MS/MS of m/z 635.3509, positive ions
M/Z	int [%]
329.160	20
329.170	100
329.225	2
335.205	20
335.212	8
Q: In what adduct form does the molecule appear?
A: [2M+Na]+
Q: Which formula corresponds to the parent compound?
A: C14H22N6O2
Q: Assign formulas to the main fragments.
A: 329.170 C14H22N6NaO2+
Q: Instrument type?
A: Bruker timsTOF Pro 2
Q: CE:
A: 20 eV
Q: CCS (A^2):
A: 237.9
